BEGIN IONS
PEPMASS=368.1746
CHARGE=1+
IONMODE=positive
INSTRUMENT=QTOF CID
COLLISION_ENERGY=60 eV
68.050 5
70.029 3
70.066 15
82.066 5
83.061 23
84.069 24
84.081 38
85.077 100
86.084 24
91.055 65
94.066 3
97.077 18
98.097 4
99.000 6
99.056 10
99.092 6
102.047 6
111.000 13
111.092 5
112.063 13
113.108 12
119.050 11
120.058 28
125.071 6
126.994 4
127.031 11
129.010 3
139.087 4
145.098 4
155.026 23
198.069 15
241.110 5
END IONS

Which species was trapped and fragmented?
[M+H]+
Based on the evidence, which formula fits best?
C18H26ClN3O3
Annotated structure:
CC1(CNC(=O)N2CCN(CCOc3ccccc3Cl)CC2)COC1
Compound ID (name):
4-[2-(2-chlorophenoxy)ethyl]-N-[(3-methyloxetan-3-yl)methyl]piperazine-1-carboxamide
